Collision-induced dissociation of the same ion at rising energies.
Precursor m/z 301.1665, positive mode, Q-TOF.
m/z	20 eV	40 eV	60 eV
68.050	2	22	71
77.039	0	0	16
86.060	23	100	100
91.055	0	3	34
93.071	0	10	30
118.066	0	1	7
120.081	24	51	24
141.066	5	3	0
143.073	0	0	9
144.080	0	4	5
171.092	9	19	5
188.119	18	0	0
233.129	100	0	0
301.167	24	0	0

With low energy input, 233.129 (C13H17N2O2+) is the prominent product ion; with high energy input, 86.060 (C4H8NO+) is.
Which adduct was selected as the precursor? [M+H]+. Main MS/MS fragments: 233.129 C13H17N2O2+; 188.119 C11H14N3+; 171.092 C11H11N2+; 120.081 C8H10N+; 93.071 C7H9+; 91.055 C7H7+; 86.060 C4H8NO+; 77.039 C6H5+. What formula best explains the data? C16H20N4O2. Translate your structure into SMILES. C1NC(C(=O)NCc2ccc(Cn3cccn3)cc2)CC1O.
